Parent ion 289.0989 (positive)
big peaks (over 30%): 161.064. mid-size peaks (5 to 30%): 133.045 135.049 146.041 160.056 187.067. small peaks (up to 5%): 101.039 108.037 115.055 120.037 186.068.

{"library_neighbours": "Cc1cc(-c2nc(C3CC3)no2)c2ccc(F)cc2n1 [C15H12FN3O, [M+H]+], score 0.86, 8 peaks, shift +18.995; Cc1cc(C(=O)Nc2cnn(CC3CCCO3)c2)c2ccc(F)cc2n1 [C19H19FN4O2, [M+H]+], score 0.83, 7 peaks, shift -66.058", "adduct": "[M+H]+", "formula": "C15H13FN2O3", "smiles": "c1(F)ccc2c(C(=O)NC3(C(=O)O)CC3)cc(C)nc2c1", "instrument": "Bruker timsTOF Pro 2", "collision_energy": "60 eV", "ccs": "166.6"}
